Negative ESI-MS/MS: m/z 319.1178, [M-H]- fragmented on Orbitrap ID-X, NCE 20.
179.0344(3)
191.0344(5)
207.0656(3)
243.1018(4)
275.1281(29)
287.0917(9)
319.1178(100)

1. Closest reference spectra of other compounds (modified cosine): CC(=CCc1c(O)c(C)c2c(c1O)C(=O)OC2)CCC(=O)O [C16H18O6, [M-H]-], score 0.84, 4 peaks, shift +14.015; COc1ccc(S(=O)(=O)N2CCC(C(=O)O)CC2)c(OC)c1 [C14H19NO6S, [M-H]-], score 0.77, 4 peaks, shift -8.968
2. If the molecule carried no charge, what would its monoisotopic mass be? 320.1260
3. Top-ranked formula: C17H20O6
4. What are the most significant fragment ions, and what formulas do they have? 287.0917 C16H15O5-; 275.1281 C16H19O4-; 243.1018 C15H15O3-; 207.0656 C11H11O4-; 191.0344 C10H7O4-
5. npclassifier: Polyketides / Cyclic polyketides / Phthalide derivatives
6. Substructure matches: carboxylic acid; lactone; phenol; methoxy; benzene ring
7. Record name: mycophenolic acid
8. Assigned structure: COc1c(C)c2c(c(O)c1CC=C(C)CCC(=O)O)C(=O)OC2
9. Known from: Penicillium griseofulvum, Penicillium brevicompactum, Penicillium roqueforti, Penicillium parvum and others
